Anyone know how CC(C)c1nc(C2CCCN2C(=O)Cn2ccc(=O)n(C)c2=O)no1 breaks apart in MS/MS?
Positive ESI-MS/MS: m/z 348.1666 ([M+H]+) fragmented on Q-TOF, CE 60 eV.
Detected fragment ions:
70.065 6
82.029 100
139.051 8
